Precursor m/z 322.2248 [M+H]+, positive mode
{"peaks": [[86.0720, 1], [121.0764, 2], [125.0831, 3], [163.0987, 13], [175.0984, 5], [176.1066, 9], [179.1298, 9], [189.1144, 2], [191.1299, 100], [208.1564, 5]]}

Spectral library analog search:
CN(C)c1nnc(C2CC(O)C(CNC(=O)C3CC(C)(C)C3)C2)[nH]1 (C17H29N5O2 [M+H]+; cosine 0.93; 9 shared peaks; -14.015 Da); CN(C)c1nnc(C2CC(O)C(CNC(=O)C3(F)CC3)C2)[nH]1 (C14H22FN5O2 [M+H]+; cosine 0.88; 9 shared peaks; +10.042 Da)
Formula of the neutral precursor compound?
C16H27N5O2
In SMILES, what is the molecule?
CC1CC(C(=O)NCC2CC(c3nnc(N(C)C)[nH]3)CC2O)C1
MS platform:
Bruker timsTOF Pro 2
Which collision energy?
40 eV
Collision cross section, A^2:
179.0
